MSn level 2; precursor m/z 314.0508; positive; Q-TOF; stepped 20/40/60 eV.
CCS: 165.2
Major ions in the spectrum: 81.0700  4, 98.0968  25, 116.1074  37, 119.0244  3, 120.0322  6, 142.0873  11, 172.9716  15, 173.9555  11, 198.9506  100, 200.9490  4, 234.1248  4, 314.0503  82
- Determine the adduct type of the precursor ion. [M+H]+
- Label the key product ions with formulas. 198.9506 C6H4BrN2O+, 116.1074 C6H14NO+, 98.0968 C6H12N+
- Determine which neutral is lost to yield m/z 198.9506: C6H13NO
- Predicted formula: C12H16BrN3O2
- Canonical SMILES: CC(O)C1CCN(C(=O)Nc2ccncc2Br)C1
